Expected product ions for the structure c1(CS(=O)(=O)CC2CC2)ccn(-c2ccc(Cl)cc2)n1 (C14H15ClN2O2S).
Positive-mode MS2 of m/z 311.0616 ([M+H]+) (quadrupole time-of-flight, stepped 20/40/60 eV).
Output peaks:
111.000 | 9 C6H4Cl+; 128.050 | 4 C9H6N+;
129.058 | 10; 138.011 | 3;
150.011 | 5; 151.019 | 9;
155.061 | 9 C10H7N2+; 156.069 | 13 C10H8N2+;
164.027 | 6; 191.038 | 100 C10H8ClN2+;
193.040 | 5; 311.062 | 4 C14H16ClN2O2S+
Ion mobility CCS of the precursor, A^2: 171.6
